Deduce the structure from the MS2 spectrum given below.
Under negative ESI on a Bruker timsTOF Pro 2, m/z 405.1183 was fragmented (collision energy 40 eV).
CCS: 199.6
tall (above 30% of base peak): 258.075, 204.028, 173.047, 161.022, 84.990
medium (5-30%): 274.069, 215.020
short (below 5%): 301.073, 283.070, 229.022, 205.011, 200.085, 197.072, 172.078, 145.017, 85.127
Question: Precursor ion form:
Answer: [M-H]-
Question: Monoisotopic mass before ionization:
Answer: 406.1253
Question: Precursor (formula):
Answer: C19H16F3N4O3-
Question: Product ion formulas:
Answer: 258.075 C12H11F3NO2-; 204.028 C8H5F3NO2-; 173.047 C8H5N4O-; 161.022 C7H4F3O-; 84.990 CF3O-
Question: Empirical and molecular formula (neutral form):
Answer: C19H17F3N4O3
Question: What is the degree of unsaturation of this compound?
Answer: 12
Question: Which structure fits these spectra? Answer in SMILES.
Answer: CC(C)C(NC(=O)c1ccc(OC(F)(F)F)cc1)c1nc(-c2ccncc2)no1
